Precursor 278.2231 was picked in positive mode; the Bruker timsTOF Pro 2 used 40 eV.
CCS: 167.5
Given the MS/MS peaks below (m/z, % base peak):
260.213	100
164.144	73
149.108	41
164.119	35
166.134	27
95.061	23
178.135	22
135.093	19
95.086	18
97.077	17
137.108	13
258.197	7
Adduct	[M+H]+
Formula	C16H27N3O
Smiles	Cc1cc(C2CCCN(CC3(O)CCCCC3)C2)n[nH]1
